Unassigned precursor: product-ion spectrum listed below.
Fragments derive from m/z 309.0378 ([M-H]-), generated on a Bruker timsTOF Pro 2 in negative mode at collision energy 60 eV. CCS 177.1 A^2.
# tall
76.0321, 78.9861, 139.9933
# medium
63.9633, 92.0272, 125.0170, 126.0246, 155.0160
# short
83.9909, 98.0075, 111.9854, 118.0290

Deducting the [M-H]- adduct from the precursor gives 309.0378 + 1.0073 = 310.0451 Da.
Taking C13H14N2O3S2 from the 82 candidates at 10 ppm (+1.6 ppm error, RDBE 8).
Formulas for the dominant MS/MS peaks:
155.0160 C7H7O2S-, loss of C6H6N2OS
139.9933 C6H4O2S-, loss of C7H9N2OS
125.0170 C5H5N2S-, loss of C8H8O3S
83.9909 C3H2NS-, loss of C10H11NO3S
78.9861 CH3O2S-, loss of C12H10N2OS
76.0321 C6H4-, loss of C7H9N2O3S2
63.9633 O2S-, loss of C13H13N2OS
Structure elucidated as N(Cc1csc(C)n1)C(=O)c1ccc(S(C)(=O)=O)cc1; its formula is C13H14N2O3S2.
